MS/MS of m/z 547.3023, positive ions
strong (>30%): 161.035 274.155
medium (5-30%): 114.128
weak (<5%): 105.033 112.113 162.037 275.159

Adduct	[2M+H]+
Formula	C15H19N3O2
Groups	amide; piperidine; furan; pyrazole
Smiles	c1ccc(-c2cc(C(=O)N3CC(C)CC(C)C3)n[nH]2)o1
Instrument	Bruker timsTOF Pro 2
Collision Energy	60 eV
Ccs	240.9
